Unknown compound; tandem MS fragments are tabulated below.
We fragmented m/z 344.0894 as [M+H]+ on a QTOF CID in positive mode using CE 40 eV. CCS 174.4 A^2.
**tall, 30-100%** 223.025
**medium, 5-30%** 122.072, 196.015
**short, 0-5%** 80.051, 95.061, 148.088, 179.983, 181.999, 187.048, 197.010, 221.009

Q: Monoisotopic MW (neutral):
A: 343.0812
Q: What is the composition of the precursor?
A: C14H14ClF3N5+
Q: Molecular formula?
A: C14H13ClF3N5
Q: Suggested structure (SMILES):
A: FC(F)(F)c1cnc(N2CCN(c3ncccn3)CC2)c(Cl)c1
